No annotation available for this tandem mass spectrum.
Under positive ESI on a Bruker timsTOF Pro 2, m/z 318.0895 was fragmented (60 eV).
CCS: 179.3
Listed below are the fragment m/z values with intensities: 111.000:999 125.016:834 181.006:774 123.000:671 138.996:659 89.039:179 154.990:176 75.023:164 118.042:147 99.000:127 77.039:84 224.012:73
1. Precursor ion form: [M+H]+
2. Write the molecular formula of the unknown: C17H16ClNO3
3. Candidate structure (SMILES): O=C(NC(C1CC1)C1CC1)c1cc(=O)c2cc(Cl)ccc2o1
